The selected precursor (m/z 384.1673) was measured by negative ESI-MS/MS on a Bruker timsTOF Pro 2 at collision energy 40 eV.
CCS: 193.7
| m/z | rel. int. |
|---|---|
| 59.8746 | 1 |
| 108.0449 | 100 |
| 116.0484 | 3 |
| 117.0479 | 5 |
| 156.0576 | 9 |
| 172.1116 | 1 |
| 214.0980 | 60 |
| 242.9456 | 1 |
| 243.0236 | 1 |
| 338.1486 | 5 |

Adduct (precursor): [M+HCOO]-. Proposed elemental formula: C18H21N5O2. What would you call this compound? 4-{3-[(3-cyclopropyl-1,2,4-oxadiazol-5-yl)methyl]-3-hydroxypiperidin-1-yl}-6-methylpyridine-3-carbonitrile. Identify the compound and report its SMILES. Cc1cc(N2CCCC(O)(Cc3nc(C4CC4)no3)C2)c(C#N)cn1.
